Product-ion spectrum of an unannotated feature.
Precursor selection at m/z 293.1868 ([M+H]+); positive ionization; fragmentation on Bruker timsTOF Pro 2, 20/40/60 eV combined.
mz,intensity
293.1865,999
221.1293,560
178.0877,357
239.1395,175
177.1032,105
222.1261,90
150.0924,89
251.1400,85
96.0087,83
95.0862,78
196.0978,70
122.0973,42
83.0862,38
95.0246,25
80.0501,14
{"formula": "C16H24N2O3", "smiles": "C1COCCN(C(=O)c2coc(C3CCCCC3)n2)C1C"}
